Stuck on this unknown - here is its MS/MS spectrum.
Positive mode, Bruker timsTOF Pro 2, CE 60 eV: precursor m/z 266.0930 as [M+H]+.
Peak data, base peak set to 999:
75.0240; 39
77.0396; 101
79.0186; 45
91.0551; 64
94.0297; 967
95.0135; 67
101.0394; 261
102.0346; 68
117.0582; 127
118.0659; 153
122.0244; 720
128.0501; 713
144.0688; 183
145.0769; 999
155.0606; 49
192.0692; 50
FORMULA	C15H11N3O2
SMILES	O=C(Nc1cccc2cccnc12)c1ccc(=O)[nH]c1
NAME	6-oxo-N-(quinolin-8-yl)-1,6-dihydropyridine-3-carboxamide
